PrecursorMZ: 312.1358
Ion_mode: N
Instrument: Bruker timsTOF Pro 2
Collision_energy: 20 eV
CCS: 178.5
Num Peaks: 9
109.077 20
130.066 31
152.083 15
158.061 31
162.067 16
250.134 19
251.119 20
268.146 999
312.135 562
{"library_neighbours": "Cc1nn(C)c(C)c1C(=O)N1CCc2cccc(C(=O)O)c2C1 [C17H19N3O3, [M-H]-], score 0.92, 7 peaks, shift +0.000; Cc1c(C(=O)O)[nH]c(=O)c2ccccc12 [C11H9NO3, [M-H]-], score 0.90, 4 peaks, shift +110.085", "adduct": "[M-H]-", "formula": "C17H19N3O3", "fragments": "268.146 C16H18N3O-, 158.061 C10H8NO-, 130.066 C9H8N-", "groups": "carboxylic acid; amide; benzene ring; pyrazole", "smiles": "c12ccccc1CC(C(=O)O)N(C(=O)c1c(C)nn(C)c1C)C2"}
